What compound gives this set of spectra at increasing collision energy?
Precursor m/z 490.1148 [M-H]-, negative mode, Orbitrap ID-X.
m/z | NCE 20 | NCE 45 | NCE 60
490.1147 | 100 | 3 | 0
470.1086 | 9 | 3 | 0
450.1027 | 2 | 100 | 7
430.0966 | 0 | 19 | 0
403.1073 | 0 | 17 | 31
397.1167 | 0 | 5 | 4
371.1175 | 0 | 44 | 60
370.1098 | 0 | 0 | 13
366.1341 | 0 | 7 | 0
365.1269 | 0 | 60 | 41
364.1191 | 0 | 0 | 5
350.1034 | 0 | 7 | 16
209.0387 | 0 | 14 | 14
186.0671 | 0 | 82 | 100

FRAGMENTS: 450.1027 C22H17FN5O3S-
FORMULA: C22H20F3N5O3S
SMILES: CS(=O)(=O)c1cccc(CNc2nc(Nc3ccc4c(c3)CCC(=O)N4)ncc2C(F)(F)F)c1
